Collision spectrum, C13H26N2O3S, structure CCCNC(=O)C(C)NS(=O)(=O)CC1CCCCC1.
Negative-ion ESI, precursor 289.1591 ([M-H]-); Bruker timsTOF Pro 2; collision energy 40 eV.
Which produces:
small [0-5%] | 202.091 [C9H16NO2S-] 78.975 [HNO2S-]
medium [5-30%] | 63.963 [O2S-] 176.075 [C7H14NO2S-] 112.076 [C6H10NO-] 161.063 [C7H13O2S-] 79.981 [H2NO2S-] 105.998 [C2H4NO2S-]
large [30-100%] | 129.103 [C6H13N2O-]
Collision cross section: 173.5
